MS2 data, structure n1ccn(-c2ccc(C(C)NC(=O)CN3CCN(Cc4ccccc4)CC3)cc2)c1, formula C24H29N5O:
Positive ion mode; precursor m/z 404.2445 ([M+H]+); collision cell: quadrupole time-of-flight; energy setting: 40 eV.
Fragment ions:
234.157:2 189.139:38[C12H17N2+] 171.093:100[C11H11N2+] 169.078:2[C11H9N2+] 156.069:2[C10H8N2+] 146.097:6[C10H12N+] 144.081:10[C10H10N+] 141.090:2[C6H11N3O+] 98.082:4[C5H10N2+] 97.076:7[C5H9N2+] 91.055:27[C7H7+] 70.065:4[C4H8N+]
